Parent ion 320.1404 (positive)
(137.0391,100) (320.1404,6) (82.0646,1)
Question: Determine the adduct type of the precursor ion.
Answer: [M+H]+
Question: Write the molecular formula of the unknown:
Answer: C16H18FN3O3
Question: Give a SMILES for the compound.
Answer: O=C1CNC(=O)N1C1CCN(C(=O)c2ccc(C)c(F)c2)CC1
Question: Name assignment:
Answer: 3-[1-(3-fluoro-4-methylbenzoyl)piperidin-4-yl]imidazolidine-2,4-dione
Question: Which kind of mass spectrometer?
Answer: Orbitrap ID-X
Question: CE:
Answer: 30% (normalized)
